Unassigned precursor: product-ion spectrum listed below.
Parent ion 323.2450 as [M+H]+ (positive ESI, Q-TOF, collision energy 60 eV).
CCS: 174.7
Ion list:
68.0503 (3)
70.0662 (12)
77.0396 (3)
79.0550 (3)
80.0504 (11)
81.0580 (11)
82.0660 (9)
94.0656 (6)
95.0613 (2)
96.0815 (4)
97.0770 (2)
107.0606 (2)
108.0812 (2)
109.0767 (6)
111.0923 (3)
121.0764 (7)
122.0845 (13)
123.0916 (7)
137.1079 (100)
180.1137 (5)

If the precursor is [M+H]+, then M = 323.2450 - 1.0073 = 322.2377 Da.
We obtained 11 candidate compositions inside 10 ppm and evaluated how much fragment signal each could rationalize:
C17H30N4O2 +2.6 ppm, 100%
C10H27FN10O +7.4 ppm, 28%
C22H30N2 -9.9 ppm, 97%
Fragment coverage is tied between C17H30N4O2 and C22H30N2; the assignment is C17H30N4O2 (+2.6 ppm, RDBE 5).
The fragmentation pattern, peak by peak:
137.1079 C8H13N2+, loss of C9H18N2O2
122.0845 C7H10N2+, loss of C10H21N2O2
121.0764 C7H9N2+, loss of C10H22N2O2
82.0660 C5H8N+, loss of C12H23N3O2
81.0580 C5H7N+, loss of C12H24N3O2
80.0504 C5H6N+, loss of C12H25N3O2
70.0662 C4H8N+, loss of C13H23N3O2; pyrrolinium (proline/pyrrolidine immonium)
Fragment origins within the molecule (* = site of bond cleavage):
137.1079 *CCc1c(C)nn(C)c1C
122.0845 *Cc1c(C)nn(C)c1C
121.0764 *Cc1c(C)nn(C)c1C
70.0662 *C1CCN(*)C1
Hence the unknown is c1(C)nn(C)c(C)c1CCNC(=O)N1CCC(OCC(C)C)C1, corresponding to C17H30N4O2.
